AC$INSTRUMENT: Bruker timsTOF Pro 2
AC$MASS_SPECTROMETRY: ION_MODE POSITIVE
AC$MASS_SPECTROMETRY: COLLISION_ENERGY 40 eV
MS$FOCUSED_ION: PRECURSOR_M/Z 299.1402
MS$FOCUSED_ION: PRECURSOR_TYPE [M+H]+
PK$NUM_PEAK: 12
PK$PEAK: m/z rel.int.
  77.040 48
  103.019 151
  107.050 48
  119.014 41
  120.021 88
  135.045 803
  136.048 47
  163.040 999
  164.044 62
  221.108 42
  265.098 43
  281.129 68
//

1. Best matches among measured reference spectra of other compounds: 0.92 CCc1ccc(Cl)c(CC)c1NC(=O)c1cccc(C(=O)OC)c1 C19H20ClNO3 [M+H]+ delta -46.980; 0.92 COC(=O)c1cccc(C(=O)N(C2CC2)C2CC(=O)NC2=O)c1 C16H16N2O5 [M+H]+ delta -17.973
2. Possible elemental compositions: C17H18N2O3 (+4.0 ppm), C15H15FN6 (-4.4 ppm), C17H18F4 (-5.2 ppm); 33 CHNOPSFCl formulas within 10 ppm
3. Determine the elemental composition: C17H18N2O3
4. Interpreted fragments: 281.129 C17H17N2O2+, 265.098 C16H13N2O2+, 163.040 C9H7O3+, 135.045 C8H7O2+, 120.021 C7H4O2+, 107.050 C7H7O+, 103.019 C7H3O+, 77.040 C6H5+
5. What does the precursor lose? H2O (water) to 281.129
6. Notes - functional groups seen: ester; amide; methoxy; aniline nitrogen; benzene ring
7. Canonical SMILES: COC(=O)c1cccc(C(=O)Nc2ccccc2N(C)C)c1
8. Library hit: methyl 3-{[2-(dimethylamino)phenyl]carbamoyl}benzoate
